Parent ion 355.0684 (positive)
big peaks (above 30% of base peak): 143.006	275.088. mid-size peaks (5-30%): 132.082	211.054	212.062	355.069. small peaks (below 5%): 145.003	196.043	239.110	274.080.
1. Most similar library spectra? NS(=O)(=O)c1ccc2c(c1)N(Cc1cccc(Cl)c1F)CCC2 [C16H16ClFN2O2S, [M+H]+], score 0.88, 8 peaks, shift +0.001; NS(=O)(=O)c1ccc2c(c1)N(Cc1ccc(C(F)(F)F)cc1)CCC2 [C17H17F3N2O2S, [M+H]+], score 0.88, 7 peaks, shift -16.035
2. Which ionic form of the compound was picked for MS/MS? [M+H]+
3. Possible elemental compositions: C12H17F2N2O4PS (-1.0 ppm), C16H16ClFN2O2S (+1.7 ppm), C14H15FN4O2S2 (-2.6 ppm), C9H17ClF2N2O8 (-8.5 ppm), C14H15F4O4P (-9.3 ppm); 145 CHNOPSFCl formulas within 10 ppm
4. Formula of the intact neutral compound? C16H16ClFN2O2S
5. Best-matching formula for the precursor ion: C16H17ClFN2O2S+
6. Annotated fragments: 274.080 C16H14ClFN+; 211.054 C9H11N2O2S+; 143.006 C7H5ClF+
7. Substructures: aniline nitrogen, sulfonamide, benzene ring, aryl fluoride, aryl chloride
8. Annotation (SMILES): NS(=O)(=O)c1ccc2c(c1)N(Cc1ccc(Cl)c(F)c1)CCC2
9. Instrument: Bruker timsTOF Pro 2
10. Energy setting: 20 eV
11. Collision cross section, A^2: 179.4
